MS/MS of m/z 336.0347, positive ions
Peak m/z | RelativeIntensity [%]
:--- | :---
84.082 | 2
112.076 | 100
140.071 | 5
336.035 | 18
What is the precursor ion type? [M+H]+
What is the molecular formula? C14H14BrN3O2
Rings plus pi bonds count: 9
Structure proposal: c1ccc(-c2noc(C3(C)CCN(C)C3=O)n2)cc1Br
Which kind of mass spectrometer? Bruker timsTOF Pro 2
Which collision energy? 20 eV
Collision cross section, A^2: 171.3
